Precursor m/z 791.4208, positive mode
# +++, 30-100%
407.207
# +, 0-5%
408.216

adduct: [2M+Na]+
neutral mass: 384.2161
formula: C21H28N4O3
instrument: Bruker timsTOF Pro 2
collision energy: 20 eV
ccs: 276.8
